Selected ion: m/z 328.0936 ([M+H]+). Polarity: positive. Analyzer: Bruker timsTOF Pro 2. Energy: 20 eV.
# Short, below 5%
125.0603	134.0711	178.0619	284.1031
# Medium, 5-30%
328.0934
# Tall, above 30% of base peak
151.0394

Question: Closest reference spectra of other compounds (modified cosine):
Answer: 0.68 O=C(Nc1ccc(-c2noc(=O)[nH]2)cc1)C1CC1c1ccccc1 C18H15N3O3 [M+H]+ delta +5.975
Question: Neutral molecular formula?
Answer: C16H13N3O5
Question: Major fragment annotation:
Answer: 151.0394 C8H7O3+
Question: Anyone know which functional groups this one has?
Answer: amide, phenol, methoxy, benzene ring
Question: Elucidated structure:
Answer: c1ccc(-c2noc(=O)[nH]2)cc1NC(=O)c1ccc(OC)cc1O
